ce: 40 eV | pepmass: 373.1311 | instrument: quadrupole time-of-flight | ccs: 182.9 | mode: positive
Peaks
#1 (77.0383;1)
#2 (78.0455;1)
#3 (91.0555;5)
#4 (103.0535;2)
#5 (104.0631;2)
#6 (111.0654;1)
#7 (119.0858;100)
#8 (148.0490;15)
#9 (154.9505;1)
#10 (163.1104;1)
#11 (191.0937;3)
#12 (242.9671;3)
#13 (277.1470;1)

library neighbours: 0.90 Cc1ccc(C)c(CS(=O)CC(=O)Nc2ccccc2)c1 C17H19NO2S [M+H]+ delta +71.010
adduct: [M+Na]+
neutral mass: 350.1413
formula: C16H22N4O3S
precursor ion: C16H22N4NaO3S+
smiles: COC1CN(S(=O)(=O)Cc2c(C)cccc2C)CC1c1c[nH]nn1
